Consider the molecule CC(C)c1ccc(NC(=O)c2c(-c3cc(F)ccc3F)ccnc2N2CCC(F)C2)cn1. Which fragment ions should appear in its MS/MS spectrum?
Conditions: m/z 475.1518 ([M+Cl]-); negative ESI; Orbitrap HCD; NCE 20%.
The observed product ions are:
big peaks, 30-100%	419.167 [C24H21F2N4O-]
mid-size peaks, 5-30%	399.161 [C24H20FN4O-] / 439.173 [C24H22F3N4O-]
